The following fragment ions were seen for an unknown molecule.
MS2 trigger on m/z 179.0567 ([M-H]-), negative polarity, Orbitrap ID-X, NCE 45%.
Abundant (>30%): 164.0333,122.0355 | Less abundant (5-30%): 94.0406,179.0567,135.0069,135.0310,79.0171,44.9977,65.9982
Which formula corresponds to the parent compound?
C7H8N4O2
Detected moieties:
imidazole; pyrimidine
Report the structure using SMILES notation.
Cn1c(=O)c2[nH]cnc2n(C)c1=O
What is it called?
theophylline
Detected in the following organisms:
Paullinia cupana, Ilex paraguariensis, Theobroma cacao and 12 more
